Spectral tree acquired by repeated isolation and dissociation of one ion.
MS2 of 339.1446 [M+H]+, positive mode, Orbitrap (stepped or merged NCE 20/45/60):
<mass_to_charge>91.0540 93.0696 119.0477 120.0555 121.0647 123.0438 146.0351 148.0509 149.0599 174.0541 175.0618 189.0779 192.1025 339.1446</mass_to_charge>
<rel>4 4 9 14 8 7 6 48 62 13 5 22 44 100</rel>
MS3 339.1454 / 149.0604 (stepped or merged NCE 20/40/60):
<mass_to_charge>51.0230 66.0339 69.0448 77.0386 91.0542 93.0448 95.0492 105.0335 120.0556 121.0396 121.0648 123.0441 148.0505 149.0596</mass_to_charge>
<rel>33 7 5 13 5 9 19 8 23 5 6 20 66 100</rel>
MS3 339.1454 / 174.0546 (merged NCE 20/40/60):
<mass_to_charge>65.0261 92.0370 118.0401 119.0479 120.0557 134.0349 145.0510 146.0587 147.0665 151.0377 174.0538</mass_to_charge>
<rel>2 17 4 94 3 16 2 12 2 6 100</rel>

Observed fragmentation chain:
C18H19N4O3+, minus C9H10N4O gives C9H9O2+
C18H19N4O3+, minus C8H11N3O gives C10H8NO2+
Question: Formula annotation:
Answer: C18H18N4O3
Question: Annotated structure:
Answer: CCN(Cc1ccc2c(c1)OCCO2)C(=O)c1cnc2nc[nH]c2c1
